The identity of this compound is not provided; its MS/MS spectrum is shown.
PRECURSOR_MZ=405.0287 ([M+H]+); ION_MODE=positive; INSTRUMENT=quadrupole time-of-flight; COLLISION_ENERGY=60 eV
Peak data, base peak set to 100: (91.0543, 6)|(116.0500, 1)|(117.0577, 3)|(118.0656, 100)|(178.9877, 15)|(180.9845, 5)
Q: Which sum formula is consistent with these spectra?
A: C16H12ClF3N2O3S
Q: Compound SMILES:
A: NC(=O)C1Cc2ccccc2N1S(=O)(=O)c1ccc(Cl)c(C(F)(F)F)c1
